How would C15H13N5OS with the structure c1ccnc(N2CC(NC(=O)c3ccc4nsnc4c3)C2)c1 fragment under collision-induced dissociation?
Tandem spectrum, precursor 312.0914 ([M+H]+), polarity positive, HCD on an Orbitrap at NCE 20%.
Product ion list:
|m/z|интенсивность|
|---|---|
|312.0915|100|
|294.0810|5|
|162.9958|3|
|151.0860|2|
|133.0755|22|
|107.0599|4|
